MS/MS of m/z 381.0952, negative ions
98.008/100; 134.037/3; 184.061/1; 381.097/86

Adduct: [M-H]-
Formula: C17H22N2O4S2
Precursor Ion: C17H21N2O4S2-
Fragments: 98.008 C4H4NS-
Smiles: COc1ccc(S(=O)(=O)NC2(c3nc(C)cs3)CCCC2)cc1OC
Instrument: Bruker timsTOF Pro 2
Collision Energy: 20/40/60 eV combined
Ccs: 190.3
